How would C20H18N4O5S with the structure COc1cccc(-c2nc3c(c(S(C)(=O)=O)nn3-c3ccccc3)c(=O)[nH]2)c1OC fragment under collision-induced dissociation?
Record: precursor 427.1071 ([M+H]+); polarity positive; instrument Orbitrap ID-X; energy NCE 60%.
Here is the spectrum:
    [117.057,5%]
    [131.060,17%]
    [144.044,6%]
    [158.071,29%]
    [169.040,12%]
    [184.051,6%]
    [186.066,100%]
    [275.093,8%]
    [276.101,10%]
    [287.093,6%]
    [303.088,23%]
    [304.096,5%]
    [315.088,9%]
    [331.083,27%]
    [333.099,7%]
    [369.066,14%]
